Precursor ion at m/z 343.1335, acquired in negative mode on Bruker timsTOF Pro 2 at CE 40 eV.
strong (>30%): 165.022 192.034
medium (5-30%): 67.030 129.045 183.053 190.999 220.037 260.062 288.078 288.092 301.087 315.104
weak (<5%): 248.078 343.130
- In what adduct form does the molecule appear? [M-H]-
- Determine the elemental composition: C18H21ClN4O
- What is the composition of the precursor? C18H20ClN4O-
- What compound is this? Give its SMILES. c1ccc(NC(=O)C2CCN(C3CC3)CC2)c(-n2cccn2)c1Cl
